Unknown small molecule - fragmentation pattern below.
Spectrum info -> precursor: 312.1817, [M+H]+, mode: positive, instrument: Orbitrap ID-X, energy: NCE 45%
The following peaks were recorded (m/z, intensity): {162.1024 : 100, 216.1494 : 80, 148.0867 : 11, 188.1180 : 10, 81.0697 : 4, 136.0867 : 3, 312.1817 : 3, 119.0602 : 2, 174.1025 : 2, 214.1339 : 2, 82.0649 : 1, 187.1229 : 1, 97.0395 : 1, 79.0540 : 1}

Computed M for [M+H]+: 312.1817 - 1.0073 = 311.1744
Formula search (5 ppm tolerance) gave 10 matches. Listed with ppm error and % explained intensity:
C17H21N5O -0.6 ppm, 100%
C17H29NS2 +0.9 ppm, 3%
C9H23ClFN9 -1.5 ppm, 45%
C12H21F4N5 +3.6 ppm, 4%
C14H22FN5O2 -4.3 ppm, 99%
Result: C17H21N5O (-0.6 ppm, RDBE 10). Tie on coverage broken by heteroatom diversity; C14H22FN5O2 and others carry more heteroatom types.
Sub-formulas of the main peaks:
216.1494 C13H18N3+, loss of C4H4N2O
188.1180 C11H14N3+, loss of C6H8N2O
162.1024 C9H12N3+, loss of C8H10N2O
148.0867 C8H10N3+, loss of C9H12N2O
136.0867 C7H10N3+, loss of C10H12N2O
81.0697 C6H9+, loss of C11H13N5O
Candidate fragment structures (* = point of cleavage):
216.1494 *CC1CCCN(c2ccnc(C3CC3)n2)C1
188.1180 *CCCN(C*)c1ccnc(C2CC2)n1
136.0867 *N(*)c1ccnc(C2CC2)n1
Answer: C17H21N5O, c1cnc(OCC2CCCN(c3ccnc(C4CC4)n3)C2)nc1
Caveat: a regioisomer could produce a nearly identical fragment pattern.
